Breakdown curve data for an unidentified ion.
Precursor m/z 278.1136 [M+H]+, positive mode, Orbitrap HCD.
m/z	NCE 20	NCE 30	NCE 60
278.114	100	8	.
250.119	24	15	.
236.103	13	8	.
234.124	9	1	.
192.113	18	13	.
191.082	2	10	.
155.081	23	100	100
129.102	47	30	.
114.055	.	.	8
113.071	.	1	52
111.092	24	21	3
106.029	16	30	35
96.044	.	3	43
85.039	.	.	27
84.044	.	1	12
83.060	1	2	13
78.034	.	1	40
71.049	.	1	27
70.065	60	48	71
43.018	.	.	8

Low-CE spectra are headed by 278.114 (C13H16N3O4+); high-CE spectra are headed by 155.081 (C7H11N2O2+).
- Based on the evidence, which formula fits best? C13H15N3O4
- SMILES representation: CC(=O)NC1CCN(C(=O)c2ccc(C(=O)O)nc2)C1
